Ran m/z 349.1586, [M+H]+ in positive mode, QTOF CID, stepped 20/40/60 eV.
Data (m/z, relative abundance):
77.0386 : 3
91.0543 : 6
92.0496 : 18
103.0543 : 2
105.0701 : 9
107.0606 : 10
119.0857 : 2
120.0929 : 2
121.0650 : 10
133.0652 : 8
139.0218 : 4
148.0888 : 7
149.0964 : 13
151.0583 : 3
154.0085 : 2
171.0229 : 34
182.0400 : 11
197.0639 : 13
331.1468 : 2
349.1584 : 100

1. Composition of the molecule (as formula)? C18H24N2O3S
2. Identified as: 3-tert-butyl-4-ethoxy-N-[(pyridin-2-yl)methyl]benzene-1-sulfonamide
3. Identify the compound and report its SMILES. CCOc1ccc(S(=O)(=O)NCc2ccccn2)cc1C(C)(C)C
